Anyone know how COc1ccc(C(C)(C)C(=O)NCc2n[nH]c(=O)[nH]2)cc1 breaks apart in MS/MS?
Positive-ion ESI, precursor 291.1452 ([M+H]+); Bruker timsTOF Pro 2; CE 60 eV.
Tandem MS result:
mz,intensity,formula
77.0394,13,C6H5+
78.0465,7,C6H6+
91.0546,37,C7H7+
93.0702,3,
94.0423,16,
106.0420,3,
108.0587,4,C7H8O+
109.0654,21,C7H9O+
115.0548,2,C9H7+
119.0494,6,
121.0654,100,
133.0648,3,C9H9O+
134.0735,7,
149.0974,13,C10H13O+
